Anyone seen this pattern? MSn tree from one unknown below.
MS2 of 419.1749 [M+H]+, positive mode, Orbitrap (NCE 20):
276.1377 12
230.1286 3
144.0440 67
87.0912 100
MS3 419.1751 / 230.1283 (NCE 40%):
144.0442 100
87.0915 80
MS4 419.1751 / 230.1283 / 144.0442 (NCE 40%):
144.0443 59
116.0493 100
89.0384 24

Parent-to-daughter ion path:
C20H27N4O4S+, minus C7H11NO3S gives C13H16N3O+, minus C4H10N2 gives C9H6NO+
Question: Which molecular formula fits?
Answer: C20H26N4O4S
Question: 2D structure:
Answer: COC(=O)C(CCSC)NC(=O)N1CCN(C(=O)c2c[nH]c3ccccc23)CC1
